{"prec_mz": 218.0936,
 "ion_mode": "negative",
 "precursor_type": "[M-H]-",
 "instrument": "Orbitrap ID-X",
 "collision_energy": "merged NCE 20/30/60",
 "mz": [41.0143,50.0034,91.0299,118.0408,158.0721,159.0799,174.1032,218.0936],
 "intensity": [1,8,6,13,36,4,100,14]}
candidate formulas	C11H13N3O2 (+0.5 ppm), C6H14ClN7 (+4.4 ppm), C8H14FN3O3 (-4.8 ppm)
formula	C11H13N3O2
fragments	174.1032 C10H12N3-, 159.0799 C9H9N3-, 158.0721 C9H8N3-, 118.0408 C6H4N3-
groups	carboxylic acid, pyridine
smiles	CC(C)(C)c1nnc2ccc(C(=O)O)cn12
